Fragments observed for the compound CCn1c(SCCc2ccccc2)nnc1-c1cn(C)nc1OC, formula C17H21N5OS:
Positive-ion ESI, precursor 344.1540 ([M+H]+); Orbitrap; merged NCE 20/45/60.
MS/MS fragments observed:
* (79.054,4) = C6H7+
* (100.075,11)
* (105.069,26) = C8H9+
* (138.066,10)
* (197.036,9)
* (212.060,28) = C7H10N5OS+
* (240.091,52) = C9H14N5OS+
* (344.154,100) = C17H22N5OS+
